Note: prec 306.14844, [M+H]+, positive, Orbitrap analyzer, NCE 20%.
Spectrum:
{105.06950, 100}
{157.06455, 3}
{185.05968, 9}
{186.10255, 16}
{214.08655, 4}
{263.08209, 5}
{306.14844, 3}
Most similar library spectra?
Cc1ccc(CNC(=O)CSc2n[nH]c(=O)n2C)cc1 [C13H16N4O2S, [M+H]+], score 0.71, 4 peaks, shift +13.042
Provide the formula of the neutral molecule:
C20H19NO2
Fragment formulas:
214.08655 C13H12NO2+; 185.05968 C12H9O2+; 157.06455 C11H9O+; 105.06950 C8H9+
Proposed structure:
Cc1ccc(CNC(=O)COc2cccc3ccccc23)cc1
Which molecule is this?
N-(4-methylbenzyl)-2-(1-naphthyloxy)acetamide
